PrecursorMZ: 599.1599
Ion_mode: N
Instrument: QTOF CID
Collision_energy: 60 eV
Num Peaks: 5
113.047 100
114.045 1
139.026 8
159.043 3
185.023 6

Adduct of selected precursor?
[2M-H]-
Predicted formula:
C12H11F3N4O2
Major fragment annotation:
159.043 C8H6F3-, 139.026 C4H3N4O2-, 113.047 C3H5N4O-
Detected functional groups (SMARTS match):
amide; benzene ring; trifluoromethyl
Deduced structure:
O=C(Cc1ccc(C(F)(F)F)cc1)NCc1n[nH]c(=O)[nH]1
